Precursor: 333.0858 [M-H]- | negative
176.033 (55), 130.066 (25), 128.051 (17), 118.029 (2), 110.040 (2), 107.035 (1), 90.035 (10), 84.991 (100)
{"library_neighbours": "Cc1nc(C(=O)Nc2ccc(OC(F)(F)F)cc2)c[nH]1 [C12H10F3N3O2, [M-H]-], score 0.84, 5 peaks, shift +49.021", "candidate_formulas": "C17H13F3N2O2 (+0.5 ppm), C15H10N8O2 (+1.2 ppm), C16H24Cl2OS (+1.8 ppm), C11H23FO6S2 (+3.2 ppm); 92 CHNOPSFCl formulas within 10 ppm", "formula": "C17H13F3N2O2", "fragments": "176.033 C7H5F3NO-, 130.066 C9H8N-, 128.051 C9H6N-, 90.035 C6H4N-, 84.991 CF3O-", "groups": "amide; benzene ring; indole; trifluoromethyl", "smiles": "O=C(Cc1c[nH]c2ccccc12)Nc1ccccc1OC(F)(F)F", "instrument": "Bruker timsTOF Pro 2", "collision_energy": "40 eV", "ccs": "168.1"}
